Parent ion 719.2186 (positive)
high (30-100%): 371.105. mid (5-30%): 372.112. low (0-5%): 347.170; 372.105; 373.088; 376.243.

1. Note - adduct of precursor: [2M+Na]+
2. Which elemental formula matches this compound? C17H20N2O4S
3. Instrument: Bruker timsTOF Pro 2
4. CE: 40 eV
5. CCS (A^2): 268.8
